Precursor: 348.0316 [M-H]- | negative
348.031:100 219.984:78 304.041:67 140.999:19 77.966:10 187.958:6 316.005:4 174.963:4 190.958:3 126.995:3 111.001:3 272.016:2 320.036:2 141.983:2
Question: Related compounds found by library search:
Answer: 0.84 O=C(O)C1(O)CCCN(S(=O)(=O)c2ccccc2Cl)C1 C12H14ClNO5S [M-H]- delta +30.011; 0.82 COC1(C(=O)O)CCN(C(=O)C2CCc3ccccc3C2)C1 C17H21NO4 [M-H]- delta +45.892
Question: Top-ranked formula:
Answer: C13H16ClNO6S
Question: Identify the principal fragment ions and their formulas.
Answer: 316.005 C12H11ClNO5S-; 304.041 C12H15ClNO4S-; 219.984 C7H7ClNO3S-; 187.958 C6H3ClNO2S-; 77.966 NO2S-
Question: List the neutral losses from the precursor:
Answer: CH4O (methanol) to 316.005; CO2 (carbon dioxide) to 304.041
Question: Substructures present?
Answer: carboxylic acid, alcohol, methoxy, sulfonamide, benzene ring, piperidine, aryl chloride
Question: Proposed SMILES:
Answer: COc1ccc(Cl)cc1S(=O)(=O)N1CCCC(O)(C(=O)O)C1
Question: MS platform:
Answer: Bruker timsTOF Pro 2
Question: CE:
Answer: 20/40/60 eV combined
Question: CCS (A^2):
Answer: 169.6
